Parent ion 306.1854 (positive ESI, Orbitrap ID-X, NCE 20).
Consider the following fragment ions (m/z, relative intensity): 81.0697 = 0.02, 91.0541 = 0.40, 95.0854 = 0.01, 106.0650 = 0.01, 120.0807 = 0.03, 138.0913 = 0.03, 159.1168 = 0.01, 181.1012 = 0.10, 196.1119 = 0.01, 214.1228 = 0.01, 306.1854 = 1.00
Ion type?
[M+H]+
Monoisotopic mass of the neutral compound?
305.1780
Precursor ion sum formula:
C21H24NO+
Which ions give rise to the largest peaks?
181.1012 C14H13+; 91.0541 C7H7+
Give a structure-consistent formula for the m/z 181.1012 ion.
C14H13+
Neutral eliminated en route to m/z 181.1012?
C7H11NO
Anything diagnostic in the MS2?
91.0541 = benzyl/tropylium
Predicted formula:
C21H23NO
Number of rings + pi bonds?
11
Detected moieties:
amide, benzene ring
Candidate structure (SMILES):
C(c1ccccc1)N(Cc1ccccc1)C(=O)C1CC=CCC1
